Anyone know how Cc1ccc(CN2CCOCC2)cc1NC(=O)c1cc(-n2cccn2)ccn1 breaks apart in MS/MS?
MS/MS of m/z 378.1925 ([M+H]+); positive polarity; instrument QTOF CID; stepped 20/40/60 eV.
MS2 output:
378.193[0.40]|291.125[1.00]|276.101[0.09]|275.115[0.03]|273.114[0.70]|263.129[0.05]|248.105[0.02]|246.103[0.06]|245.105[0.05]|244.100[0.03]|206.084[0.09]|205.076[0.04]|172.051[0.06]|144.056[0.82]|76.018[0.06]|69.045[0.03]
